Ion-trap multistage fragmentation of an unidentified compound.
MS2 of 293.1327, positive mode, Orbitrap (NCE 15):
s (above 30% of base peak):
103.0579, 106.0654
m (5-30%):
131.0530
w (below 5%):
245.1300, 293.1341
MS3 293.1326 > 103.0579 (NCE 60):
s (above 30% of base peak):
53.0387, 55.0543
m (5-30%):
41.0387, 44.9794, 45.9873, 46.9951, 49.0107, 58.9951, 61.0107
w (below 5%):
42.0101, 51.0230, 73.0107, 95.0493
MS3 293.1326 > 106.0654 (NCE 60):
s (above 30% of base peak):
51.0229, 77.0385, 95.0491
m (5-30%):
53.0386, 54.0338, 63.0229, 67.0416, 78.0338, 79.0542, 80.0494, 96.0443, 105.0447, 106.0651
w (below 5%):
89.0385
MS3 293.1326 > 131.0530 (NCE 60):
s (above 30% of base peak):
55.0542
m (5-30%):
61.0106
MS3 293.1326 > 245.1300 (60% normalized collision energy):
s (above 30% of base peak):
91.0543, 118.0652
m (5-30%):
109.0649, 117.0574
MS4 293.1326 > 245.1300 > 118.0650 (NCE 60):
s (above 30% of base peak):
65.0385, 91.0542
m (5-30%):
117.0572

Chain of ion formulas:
C15H21N2O2S+ -(C10H10N2O2)-> C5H11S+
C15H21N2O2S+ -(C8H13NO2S)-> C7H8N+
C15H21N2O2S+ -(C9H10N2O)-> C6H11OS+
C15H21N2O2S+ -(CH4S)-> C14H17N2O2+ -(C6H9NO2)-> C8H8N+
{"adduct": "[M+H]+", "formula": "C15H20N2O2S", "smiles": "CSCC(C)(C)C(=O)N1CC(=O)Nc2ccccc2C1"}
